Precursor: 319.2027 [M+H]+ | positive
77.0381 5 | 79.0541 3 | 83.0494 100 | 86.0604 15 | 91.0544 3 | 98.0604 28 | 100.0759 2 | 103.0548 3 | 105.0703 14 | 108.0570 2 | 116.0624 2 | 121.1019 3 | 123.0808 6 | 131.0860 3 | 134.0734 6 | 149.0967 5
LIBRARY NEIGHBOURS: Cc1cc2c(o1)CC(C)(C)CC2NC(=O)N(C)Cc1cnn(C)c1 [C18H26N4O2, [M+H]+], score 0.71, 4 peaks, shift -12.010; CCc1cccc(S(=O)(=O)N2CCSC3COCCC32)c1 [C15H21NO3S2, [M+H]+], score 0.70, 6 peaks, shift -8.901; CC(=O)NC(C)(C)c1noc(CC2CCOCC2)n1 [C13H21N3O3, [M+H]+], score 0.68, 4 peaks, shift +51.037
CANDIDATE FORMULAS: C17H31ClO3 (-2.4 ppm), C18H26N2O3 (+3.4 ppm), C18H26F4 (-5.2 ppm), C13H26F4N2O2 (+7.5 ppm), C15H27F5O (-8.7 ppm); 18 CHNOPSFCl formulas within 10 ppm
FORMULA: C18H26N2O3
PRECURSOR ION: C18H27N2O3+
SMILES: O=C(NCCC(=O)NCCOc1cc(C)cc(C)c1)C1CC1C
INSTRUMENT: Bruker timsTOF Pro 2
COLLISION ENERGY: 60 eV
CCS: 189.1
